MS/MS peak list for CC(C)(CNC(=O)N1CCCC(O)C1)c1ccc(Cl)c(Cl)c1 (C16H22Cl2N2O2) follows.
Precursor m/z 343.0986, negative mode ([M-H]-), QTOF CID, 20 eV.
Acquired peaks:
- BIG PEAKS (> 30 %): 187.008 343.094
- MID-SIZE PEAKS (5–30 %): 155.082 188.016
- SMALL PEAKS (≤ 5 %): 194.088
CCS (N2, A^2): 181.4
